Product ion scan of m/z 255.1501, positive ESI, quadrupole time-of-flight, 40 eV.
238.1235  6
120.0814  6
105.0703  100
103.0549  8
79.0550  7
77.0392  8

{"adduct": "[M+H]+", "formula": "C16H18N2O", "groups": "amide; aniline nitrogen; benzene ring", "smiles": "C(N)(=O)c1ccc(NCc2cccc(C)c2)cc1C"}
